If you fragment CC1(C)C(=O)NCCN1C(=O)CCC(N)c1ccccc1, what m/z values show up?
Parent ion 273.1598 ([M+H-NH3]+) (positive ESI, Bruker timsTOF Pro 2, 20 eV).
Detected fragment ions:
**faint (0-5%)** 101.1075 [C5H13N2+] 117.0702 [C9H9+] 202.1229 [C13H16NO+]
**moderate (5-30%)** 112.0757 [C6H10NO+] 129.1027 [C6H13N2O+] 187.1232 [C12H15N2+]
**intense (30-100%)** 188.1072 [C12H14NO+] 245.1657 [C15H21N2O+] 273.1605 [C16H21N2O2+]
CCS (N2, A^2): 165.0
